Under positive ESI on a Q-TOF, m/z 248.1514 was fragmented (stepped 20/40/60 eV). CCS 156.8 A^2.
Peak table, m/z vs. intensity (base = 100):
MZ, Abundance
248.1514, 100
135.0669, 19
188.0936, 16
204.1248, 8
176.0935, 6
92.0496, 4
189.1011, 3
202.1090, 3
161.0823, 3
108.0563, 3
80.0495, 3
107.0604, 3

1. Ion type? [M+H]+
2. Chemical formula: C12H17N5O
3. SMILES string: CCN(CCO)c1cc(C2CC2)nc2ncnn12
